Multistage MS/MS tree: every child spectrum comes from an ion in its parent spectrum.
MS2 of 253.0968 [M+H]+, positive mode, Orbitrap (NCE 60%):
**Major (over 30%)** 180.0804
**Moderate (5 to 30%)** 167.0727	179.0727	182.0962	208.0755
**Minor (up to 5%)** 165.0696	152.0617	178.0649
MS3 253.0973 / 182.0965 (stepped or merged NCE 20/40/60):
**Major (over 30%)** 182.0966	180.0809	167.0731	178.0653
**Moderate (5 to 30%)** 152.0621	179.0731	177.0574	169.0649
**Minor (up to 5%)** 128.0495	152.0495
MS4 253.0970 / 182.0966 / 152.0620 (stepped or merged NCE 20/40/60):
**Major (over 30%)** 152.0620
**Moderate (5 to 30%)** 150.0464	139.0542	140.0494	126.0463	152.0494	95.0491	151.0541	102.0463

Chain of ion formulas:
C15H13N2O2+, minus C2HNO2 gives C13H12N+, minus CH4N gives C12H8+
FORMULA: C15H12N2O2
NAME: Oxcarbazepine
SMILES: NC(=O)N1c2ccccc2CC(=O)c2ccccc21
